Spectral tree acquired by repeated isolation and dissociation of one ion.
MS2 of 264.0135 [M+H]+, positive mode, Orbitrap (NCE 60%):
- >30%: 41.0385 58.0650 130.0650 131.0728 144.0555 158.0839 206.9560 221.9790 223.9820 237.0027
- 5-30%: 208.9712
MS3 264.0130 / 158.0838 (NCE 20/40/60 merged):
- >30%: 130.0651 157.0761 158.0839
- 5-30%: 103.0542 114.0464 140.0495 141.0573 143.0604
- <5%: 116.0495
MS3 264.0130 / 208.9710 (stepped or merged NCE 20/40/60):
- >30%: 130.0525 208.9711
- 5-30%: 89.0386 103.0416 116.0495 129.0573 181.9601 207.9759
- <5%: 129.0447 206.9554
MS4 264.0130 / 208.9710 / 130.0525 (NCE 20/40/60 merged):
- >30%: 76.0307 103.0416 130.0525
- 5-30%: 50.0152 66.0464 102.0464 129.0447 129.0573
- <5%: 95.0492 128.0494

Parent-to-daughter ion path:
C11H11BrN3+, minus C3H5N gives C8H6BrN2+, minus Br gives C8H6N2+
Molecular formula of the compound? C11H10BrN3
Identify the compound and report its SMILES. c1nc(NCC=C)c2cc(Br)ccc2n1
Compound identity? SMER28
